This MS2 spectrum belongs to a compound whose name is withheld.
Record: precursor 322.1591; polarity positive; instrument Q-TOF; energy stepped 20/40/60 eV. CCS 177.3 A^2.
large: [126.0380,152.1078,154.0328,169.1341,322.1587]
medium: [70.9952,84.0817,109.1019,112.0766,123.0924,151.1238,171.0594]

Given [M+H]+, one obtains M = 322.1591 - 1.0073 = 321.1518 Da.
Formula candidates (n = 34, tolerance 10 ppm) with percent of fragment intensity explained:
C13H24FN3O3S -1.3 ppm, 100%
C16H23N3O2S +2.3 ppm, 100%
C14H28NO3PS -2.9 ppm, 66%
C9H20FN9OS +7.1 ppm, 100%
C13H27N3O2S2 -8.2 ppm, 86%
Parsimony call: C16H23N3O2S (+2.3 ppm, RDBE 7) beats C13H24FN3O3S, which covers the fragments equally but needs more heteroatom kinds.
Explaining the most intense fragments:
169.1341 C9H17N2O+, loss of C7H7NOS
151.1238 C9H15N2+, loss of C7H9NO2S
126.0380 C6H8NS+, loss of C10H16N2O2
123.0924 C7H11N2+, loss of C9H13NO2S
109.1019 C8H13+, loss of C8H11N3O2S
The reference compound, CCc1nc(Cc2nc(C3CCOC3C(C)(C)C)no2)cs1, has the formula C16H23N3O2S.
